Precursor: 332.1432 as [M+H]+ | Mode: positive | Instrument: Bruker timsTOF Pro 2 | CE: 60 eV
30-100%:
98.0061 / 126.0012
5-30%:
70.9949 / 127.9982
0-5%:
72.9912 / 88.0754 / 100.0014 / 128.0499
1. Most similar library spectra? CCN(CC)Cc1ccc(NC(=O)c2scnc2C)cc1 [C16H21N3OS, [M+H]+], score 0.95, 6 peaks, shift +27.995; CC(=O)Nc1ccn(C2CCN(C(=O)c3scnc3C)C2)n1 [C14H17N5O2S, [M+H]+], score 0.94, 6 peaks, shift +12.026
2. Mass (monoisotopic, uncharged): 331.1354
3. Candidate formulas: C17H21N3O2S (+1.4 ppm), C14H25ClF3NS (+3.3 ppm), C14H19F2N3O4 (+4.7 ppm), C12H19F2N7S (-9.5 ppm); 51 CHNOPSFCl formulas within 10 ppm
4. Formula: C17H21N3O2S
5. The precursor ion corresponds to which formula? C17H22N3O2S+
6. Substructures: amide, tertiary amine, benzene ring, morpholine, thiazole
7. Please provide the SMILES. c1cccc(C(CNC(=O)c2scnc2C)N2CCOCC2)c1
